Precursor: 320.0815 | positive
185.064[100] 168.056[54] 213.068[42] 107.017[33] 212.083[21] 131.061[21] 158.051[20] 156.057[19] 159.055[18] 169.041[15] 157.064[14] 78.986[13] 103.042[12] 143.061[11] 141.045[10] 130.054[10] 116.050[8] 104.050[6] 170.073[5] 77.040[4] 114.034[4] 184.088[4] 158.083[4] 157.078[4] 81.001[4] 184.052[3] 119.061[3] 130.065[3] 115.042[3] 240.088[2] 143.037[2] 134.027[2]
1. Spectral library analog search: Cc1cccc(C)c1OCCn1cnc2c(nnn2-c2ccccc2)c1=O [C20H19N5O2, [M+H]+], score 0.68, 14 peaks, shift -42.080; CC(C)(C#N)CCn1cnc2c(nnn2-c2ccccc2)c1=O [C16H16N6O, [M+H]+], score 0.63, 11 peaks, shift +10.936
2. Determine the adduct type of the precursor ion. [M+H]+
3. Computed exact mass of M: 319.0739
4. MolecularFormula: C13H13N5O3S
5. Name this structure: 6-(2-methanesulfonylethyl)-3-phenyl-3H,6H,7H-[1,2,3]triazolo[4,5-d]pyrimidin-7-one
6. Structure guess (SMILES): CS(=O)(=O)CCn1cnc2c(nnn2-c2ccccc2)c1=O
7. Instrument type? Bruker timsTOF Pro 2
8. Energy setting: 40 eV
9. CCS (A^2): 169.0
